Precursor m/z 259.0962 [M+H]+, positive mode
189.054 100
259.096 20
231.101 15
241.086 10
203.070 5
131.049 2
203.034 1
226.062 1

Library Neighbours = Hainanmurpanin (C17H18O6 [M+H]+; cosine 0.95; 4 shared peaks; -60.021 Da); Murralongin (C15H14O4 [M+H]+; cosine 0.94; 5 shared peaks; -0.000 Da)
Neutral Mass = 258.0892
Formula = C15H14O4
Class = Phenylpropanoids and polyketides / Coumarins and derivatives
Groups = ketone, methoxy, benzene ring
Smiles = C=C(C)C(=O)Cc1c(OC)ccc2ccc(=O)oc12
Name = Murrayone
Reported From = Murraya gleniei, Murraya paniculata and others
Instrument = Orbitrap ID-X
Collision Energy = NCE 20%
